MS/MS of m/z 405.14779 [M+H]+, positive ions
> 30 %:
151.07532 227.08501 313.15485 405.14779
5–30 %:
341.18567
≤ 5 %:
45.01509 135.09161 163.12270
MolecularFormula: C20H24N2O5S
Q: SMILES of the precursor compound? COc1ccc(CC(=O)Nc2cc(N3CCCS3(=O)=O)ccc2C)cc1OC
MS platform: Orbitrap ID-X
Which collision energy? NCE 20
